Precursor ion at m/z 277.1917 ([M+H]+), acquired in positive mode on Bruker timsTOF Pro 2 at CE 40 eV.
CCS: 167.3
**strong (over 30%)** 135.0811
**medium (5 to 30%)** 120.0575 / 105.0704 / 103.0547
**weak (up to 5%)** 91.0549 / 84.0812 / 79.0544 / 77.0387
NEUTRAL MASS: 276.1838
FORMULA: C16H24N2O2
FRAGMENTS: 135.0811 C9H11O+, 120.0575 C8H8O+, 105.0704 C8H9+, 103.0547 C8H7+, 77.0387 C6H5+
SMILES: C1CCC(CC(N)=O)N(Cc2ccc(C)c(OC)c2)C1
